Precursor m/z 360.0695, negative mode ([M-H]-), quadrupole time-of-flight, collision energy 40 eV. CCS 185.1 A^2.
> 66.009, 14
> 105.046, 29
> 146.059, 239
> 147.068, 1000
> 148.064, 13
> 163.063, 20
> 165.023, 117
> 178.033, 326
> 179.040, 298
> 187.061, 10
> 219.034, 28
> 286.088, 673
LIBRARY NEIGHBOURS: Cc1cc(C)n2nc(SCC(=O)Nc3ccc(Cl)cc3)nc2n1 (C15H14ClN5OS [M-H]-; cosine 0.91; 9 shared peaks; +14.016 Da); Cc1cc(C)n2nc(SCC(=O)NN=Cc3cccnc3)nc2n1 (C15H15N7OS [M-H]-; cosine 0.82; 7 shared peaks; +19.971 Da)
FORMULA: C16H16ClN5OS
FRAGMENTS: 179.040 C7H7N4S-; 178.033 C9H8NOS-; 147.068 C7H7N4-
RDBE: 11
SMILES: Cc1cc(C)n2c(SCC(=O)Nc3ccc(C)c(Cl)c3)nnc2n1
NAME: N-(3-chloro-4-methylphenyl)-2-({5,7-dimethyl-[1,2,4]triazolo[4,3-a]pyrimidin-3-yl}sulfanyl)acetamide
